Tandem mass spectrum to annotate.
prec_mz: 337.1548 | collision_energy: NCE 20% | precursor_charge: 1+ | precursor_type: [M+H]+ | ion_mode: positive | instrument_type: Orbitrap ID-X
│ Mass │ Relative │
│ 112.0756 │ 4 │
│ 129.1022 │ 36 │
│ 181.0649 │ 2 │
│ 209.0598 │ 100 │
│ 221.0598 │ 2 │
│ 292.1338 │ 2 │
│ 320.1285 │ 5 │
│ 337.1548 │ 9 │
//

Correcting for [M+H]+, the parent compound comes out at 337.1548 - 1.0073 = 336.1475 Da.
The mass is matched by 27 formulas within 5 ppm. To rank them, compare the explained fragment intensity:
C11H22FN6O3P +0.1 ppm, 100%
C20H20N2O3 +0.4 ppm, 100%
C12H22ClFN6O2 -0.5 ppm, 100%
C10H18F2N8O3 +1.6 ppm, 100%
C12H24N4O5S +2.3 ppm, 98%
Parsimony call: C20H20N2O3 (+0.4 ppm, RDBE 12) beats C10H18F2N8O3, which covers the fragments equally but needs more heteroatom kinds.
Interpreting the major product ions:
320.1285 C20H18NO3+, loss of ammonia (H3N)
209.0598 C14H9O2+, loss of C6H12N2O
129.1022 C6H13N2O+, loss of C14H8O2
112.0756 C6H10NO+, loss of C14H11NO2
Fragment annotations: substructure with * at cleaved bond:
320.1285 *C(=O)C1CCCN(C(=O)Cc2cc3c(ccc4ccccc43)o2)C1
209.0598 *C(=O)Cc1cc2c(ccc3ccccc32)o1
129.1022 *N1CCCC(C(N)=O)C1
Record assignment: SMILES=NC(=O)C1CCCN(C(=O)Cc2cc3c(ccc4ccccc43)o2)C1; formula=C20H20N2O3
